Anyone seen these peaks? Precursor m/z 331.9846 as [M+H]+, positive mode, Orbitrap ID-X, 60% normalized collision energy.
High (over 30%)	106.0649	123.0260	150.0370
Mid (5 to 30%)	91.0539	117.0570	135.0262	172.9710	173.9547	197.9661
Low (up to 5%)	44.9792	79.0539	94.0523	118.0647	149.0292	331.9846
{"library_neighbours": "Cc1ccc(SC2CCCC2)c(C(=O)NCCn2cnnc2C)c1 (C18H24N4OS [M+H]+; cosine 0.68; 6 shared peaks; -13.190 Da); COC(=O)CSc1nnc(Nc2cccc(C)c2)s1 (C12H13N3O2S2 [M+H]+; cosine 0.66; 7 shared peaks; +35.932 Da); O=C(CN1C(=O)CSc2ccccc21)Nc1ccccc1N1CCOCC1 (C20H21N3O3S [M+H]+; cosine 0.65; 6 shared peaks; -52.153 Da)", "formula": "C14H10BrN3S", "precursor_ion": "C14H11BrN3S+", "rdbe": "11", "smiles": "Brc1ccc(Nc2nc(-c3ccccc3)cs2)nc1", "name": "5-BROMO-N-(4-PHENYL-1,3-THIAZOL-2-YL)PYRIDIN-2-AMINE"}
